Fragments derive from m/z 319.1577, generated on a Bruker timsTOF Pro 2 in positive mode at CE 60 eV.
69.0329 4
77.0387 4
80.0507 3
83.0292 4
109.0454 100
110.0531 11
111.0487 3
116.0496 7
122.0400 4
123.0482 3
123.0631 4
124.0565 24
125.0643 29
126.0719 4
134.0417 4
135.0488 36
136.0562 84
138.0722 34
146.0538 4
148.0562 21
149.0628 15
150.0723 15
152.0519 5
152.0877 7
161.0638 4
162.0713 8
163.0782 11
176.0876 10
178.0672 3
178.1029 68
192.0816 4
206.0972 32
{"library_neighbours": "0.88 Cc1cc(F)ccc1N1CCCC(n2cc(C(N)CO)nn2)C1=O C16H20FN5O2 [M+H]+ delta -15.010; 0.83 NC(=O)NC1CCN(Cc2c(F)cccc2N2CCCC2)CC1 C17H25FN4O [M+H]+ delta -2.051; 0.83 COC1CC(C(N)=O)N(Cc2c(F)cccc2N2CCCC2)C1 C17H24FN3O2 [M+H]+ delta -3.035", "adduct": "[M+H]+", "formula": "C16H19FN4O2", "groups": "lactam, alcohol, benzene ring, aryl fluoride", "smiles": "C(CO)c1cn(C2CCCN(c3ccc(F)cc3C)C2=O)nn1"}
